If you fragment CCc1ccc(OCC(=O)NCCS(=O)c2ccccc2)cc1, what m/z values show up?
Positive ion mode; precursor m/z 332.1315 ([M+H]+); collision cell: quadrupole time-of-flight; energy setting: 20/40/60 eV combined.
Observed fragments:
strong (>30%): 206.118 85.053
medium (5-30%): 135.081 91.055
weak (<5%): 107.086 105.070 79.055
